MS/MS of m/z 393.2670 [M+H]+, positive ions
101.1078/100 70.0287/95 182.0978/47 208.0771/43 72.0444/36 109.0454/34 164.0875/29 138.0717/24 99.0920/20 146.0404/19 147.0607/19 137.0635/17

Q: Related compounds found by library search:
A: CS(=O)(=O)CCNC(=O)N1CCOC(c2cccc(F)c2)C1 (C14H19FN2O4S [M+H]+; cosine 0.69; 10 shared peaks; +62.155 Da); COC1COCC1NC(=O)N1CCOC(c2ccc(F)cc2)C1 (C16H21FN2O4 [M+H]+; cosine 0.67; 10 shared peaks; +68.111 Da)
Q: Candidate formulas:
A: C21H33FN4O2 (+2.5 ppm), C22H42Cl2O (-3.9 ppm), C20H37FO6 (+5.9 ppm); 33 CHNOPSFCl formulas within 10 ppm
Q: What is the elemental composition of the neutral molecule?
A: C21H33FN4O2
Q: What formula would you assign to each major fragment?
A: 208.0771 C11H11FNO2+; 182.0978 C10H13FNO+; 164.0875 C10H11FN+; 138.0717 C8H9FN+; 109.0454 C7H6F+; 101.1078 C5H13N2+; 72.0444 C3H6NO+; 70.0287 C3H4NO+
Q: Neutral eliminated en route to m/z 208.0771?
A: C10H23N3
Q: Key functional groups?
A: tertiary amine; urea; benzene ring; piperazine; morpholine; aryl fluoride
Q: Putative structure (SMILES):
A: CC(C)C(CNC(=O)N1CCOC(c2cccc(F)c2)C1)N1CCN(C)CC1
Q: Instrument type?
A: Bruker timsTOF Pro 2
Q: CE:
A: 60 eV
Q: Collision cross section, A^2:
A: 198.3
